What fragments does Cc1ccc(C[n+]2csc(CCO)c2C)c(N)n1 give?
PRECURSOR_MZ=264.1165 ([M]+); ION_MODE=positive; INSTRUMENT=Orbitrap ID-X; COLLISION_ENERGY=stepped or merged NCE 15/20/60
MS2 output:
over 30%: 121.0759 | 5 to 30%: 94.0650 104.0494 | up to 5%: 106.0525 95.0490
